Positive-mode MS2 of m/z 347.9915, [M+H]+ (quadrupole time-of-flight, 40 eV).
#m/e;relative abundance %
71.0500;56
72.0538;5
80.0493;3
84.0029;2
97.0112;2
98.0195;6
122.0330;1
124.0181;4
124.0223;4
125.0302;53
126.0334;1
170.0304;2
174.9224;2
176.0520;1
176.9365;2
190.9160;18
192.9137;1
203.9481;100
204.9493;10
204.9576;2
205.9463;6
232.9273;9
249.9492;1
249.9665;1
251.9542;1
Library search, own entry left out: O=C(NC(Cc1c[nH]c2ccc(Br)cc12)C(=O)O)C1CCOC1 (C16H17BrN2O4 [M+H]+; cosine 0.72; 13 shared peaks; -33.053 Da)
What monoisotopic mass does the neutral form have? 346.9827
Molecular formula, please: C12H14BrNO4S
Groups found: carboxylic acid; amide; thiophene; aryl bromide
Assigned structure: O=C(O)C(Cc1sccc1Br)NC(=O)C1CCCO1
